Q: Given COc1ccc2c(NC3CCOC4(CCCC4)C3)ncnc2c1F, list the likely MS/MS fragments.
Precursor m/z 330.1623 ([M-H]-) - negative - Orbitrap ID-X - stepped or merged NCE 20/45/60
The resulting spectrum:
+++ (over 30%) at m/z 330.1623.
++ (5 to 30%) at m/z 177.0339 / 192.0571 / 202.0419 / 204.0574 / 216.0574 / 232.0520 / 234.0676 / 270.1044.
+ (up to 5%) at m/z 135.0124 / 157.0279 / 176.0388 / 178.0419 / 188.0262 / 189.0465 / 203.0494 / 230.0732 / 315.1382.
